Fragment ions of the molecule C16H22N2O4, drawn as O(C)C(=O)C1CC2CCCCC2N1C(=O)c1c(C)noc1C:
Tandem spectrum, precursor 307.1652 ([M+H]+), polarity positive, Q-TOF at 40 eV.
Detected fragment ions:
mz,intensity,formula
124.0397,100,C6H6NO2+
82.0293,82,C4H4NO+
124.1122,14,C8H14N+
182.1185,8,C10H16NO2+
184.1342,5,C10H18NO2+
107.0862,4,C8H11+
88.0397,3,C3H6NO2+
79.0553,3,C6H7+
Ion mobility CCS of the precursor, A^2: 167.4
